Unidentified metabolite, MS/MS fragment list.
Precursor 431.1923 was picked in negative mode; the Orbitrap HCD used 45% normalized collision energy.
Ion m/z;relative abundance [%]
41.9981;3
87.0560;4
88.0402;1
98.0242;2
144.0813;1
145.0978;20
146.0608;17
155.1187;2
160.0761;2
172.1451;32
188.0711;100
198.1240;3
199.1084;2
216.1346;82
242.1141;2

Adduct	[M-H]-
Formula	C21H28N4O6
Groups	carboxylic acid, amide, primary amine, aniline nitrogen, benzene ring
Name	D-Ala-Lys-AMCA
Smiles	O=c1oc2cc(N)ccc2c(C)c1CC(=O)NCCCCC(NC(=O)C(C)N)C(=O)O
